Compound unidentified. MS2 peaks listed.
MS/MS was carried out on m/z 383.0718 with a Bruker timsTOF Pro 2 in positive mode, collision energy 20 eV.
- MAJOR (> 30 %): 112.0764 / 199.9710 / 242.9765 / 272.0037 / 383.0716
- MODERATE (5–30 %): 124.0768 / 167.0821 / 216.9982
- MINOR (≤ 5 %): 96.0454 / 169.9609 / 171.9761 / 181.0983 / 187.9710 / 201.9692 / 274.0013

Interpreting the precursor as [M+H]+ gives M = 383.0718 - 1.0073, i.e. 382.0645 Da.
The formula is C15H19BrN4O3 (+1.2 ppm, RDBE 8).
Diagnostic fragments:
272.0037 C9H11BrN3O2+, loss of C6H9NO
242.9765 C8H8BrN2O2+, loss of C7H12N2O
216.9982 C7H10BrN2O+, loss of C8H10N2O2
199.9710 C7H7BrNO+, loss of C8H13N3O2
167.0821 C8H11N2O2+, loss of C7H9BrN2O
124.0768 C7H10NO+, loss of C8H10BrN3O2
112.0764 C6H10NO+, loss of C9H10BrN3O2
We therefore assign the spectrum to CCc1noc(C)c1CNC(=O)NCc1cc(Br)cnc1OC, a compound of formula C15H19BrN4O3.
